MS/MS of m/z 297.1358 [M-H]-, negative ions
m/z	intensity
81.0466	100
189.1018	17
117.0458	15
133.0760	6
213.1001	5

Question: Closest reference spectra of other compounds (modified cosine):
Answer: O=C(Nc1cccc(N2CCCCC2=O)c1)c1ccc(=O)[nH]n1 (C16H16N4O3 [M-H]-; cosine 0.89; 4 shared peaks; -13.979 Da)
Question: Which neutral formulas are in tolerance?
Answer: C16H18N4O2 (+0.3 ppm), C12H23FO7 (+1.0 ppm), C12H14N10 (+9.3 ppm); 30 CHNOPSFCl formulas within 10 ppm
Question: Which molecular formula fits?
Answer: C16H18N4O2
Question: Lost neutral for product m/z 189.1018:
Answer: C5H4N2O
Question: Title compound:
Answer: 3-methyl-N-[3-(pyrrolidine-1-carbonyl)phenyl]-1H-pyrazole-5-carboxamide
Question: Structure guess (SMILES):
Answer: Cc1cc(C(=O)Nc2cccc(C(=O)N3CCCC3)c2)[nH]n1
Question: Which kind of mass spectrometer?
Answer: Bruker timsTOF Pro 2
Question: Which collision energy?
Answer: 60 eV
Question: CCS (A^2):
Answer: 179.8
